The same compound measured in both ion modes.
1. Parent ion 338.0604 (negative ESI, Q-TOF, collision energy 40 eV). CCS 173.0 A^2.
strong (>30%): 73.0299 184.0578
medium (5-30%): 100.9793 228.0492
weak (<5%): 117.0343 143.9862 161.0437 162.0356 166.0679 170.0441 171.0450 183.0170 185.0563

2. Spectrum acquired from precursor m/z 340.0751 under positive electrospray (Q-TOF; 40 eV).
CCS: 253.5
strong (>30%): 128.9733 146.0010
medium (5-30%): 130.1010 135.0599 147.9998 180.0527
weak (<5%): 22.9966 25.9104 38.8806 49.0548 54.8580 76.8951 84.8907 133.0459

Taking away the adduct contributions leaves 339.0677 from 338.0604 as [M-H]-, 339.0678 from 340.0751 as [M+H]+.
Formula	C16H15ClFNO4
Fragments	from the [M+H]+ precursor, 135.0599 C9H8F+, 128.9733 C5H2ClO2+
Smiles	COC(=O)CC(C)(NC(=O)c1ccoc1Cl)c1ccc(F)cc1
